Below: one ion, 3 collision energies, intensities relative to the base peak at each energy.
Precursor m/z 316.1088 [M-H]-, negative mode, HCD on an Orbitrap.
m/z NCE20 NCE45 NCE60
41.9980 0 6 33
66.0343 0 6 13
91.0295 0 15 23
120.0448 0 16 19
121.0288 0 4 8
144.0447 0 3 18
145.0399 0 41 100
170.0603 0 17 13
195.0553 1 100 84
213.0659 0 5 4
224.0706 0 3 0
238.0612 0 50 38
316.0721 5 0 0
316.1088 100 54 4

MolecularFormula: C19H15N3O2
Structure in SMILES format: O=C(Nc1cccc(NC(=O)c2ccccc2)n1)c1ccccc1
